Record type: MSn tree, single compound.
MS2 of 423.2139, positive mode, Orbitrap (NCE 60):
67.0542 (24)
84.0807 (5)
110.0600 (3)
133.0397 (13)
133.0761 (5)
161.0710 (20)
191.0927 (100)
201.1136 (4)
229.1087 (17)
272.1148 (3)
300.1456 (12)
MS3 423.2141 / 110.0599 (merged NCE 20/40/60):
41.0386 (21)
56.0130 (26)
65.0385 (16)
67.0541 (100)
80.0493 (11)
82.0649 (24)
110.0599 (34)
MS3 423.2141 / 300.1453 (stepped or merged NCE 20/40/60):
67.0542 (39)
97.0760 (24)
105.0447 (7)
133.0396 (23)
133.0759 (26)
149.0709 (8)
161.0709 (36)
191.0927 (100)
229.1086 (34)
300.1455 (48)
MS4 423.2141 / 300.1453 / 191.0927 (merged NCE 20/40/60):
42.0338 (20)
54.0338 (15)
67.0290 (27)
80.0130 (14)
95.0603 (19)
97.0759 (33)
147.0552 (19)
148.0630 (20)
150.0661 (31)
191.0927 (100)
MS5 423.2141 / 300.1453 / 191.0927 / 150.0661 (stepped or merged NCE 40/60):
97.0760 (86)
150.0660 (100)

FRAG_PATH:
C22H27N6O3+, minus C16H19N5O2 gives C6H8NO+
C22H27N6O3+, minus C7H9NO gives C15H18N5O2+, minus C6H7NO gives C9H11N4O+, minus C2H3N gives C7H8N3O+
ADDUCT: [M+H]+
FORMULA: C22H26N6O3
SMILES: COc1ccccc1NC(=O)N1CCC(n2nc(-n3nc(C)cc3C)ccc2=O)CC1
